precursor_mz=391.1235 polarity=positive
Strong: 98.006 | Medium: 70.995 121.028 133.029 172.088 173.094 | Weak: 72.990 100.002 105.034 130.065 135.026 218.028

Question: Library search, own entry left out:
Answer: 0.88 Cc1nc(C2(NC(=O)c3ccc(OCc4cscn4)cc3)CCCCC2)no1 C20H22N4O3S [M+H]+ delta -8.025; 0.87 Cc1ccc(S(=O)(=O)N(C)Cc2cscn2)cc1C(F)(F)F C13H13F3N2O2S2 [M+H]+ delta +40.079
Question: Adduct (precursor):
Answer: [M+H]+
Question: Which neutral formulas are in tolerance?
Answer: C18H19FN4O3S (+0.1 ppm), C15H20F2N4O4S (-2.8 ppm), C21H18N4O2S (+3.0 ppm), C13H23ClN8S2 (-3.4 ppm), C15H23ClN4O4S (+8.6 ppm); 159 CHNOPSFCl formulas within 10 ppm
Question: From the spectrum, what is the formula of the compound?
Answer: C21H18N4O2S
Question: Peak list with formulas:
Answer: 172.088 C10H10N3+; 133.029 C8H5O2+; 121.028 C7H5O2+; 98.006 C4H4NS+
Question: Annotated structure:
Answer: Cc1cn(-c2ccccc2)nc1NC(=O)c1ccccc1OCc1cscn1
Question: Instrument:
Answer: Bruker timsTOF Pro 2
Question: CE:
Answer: 60 eV
Question: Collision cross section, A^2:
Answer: 191.1
